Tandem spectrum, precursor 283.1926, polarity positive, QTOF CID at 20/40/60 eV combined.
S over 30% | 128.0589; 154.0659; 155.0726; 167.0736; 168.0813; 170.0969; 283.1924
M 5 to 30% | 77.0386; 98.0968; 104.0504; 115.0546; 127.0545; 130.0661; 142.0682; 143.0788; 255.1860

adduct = [M+H]+
precursor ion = C17H23N4+
fragments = 98.0968 C6H12N+, 77.0386 C6H5+
diagnostic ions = 77.0386 = phenyl
formula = C17H22N4
smiles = CC1CCCN1Cc1nnn(-c2ccccc2)c1C1CC1
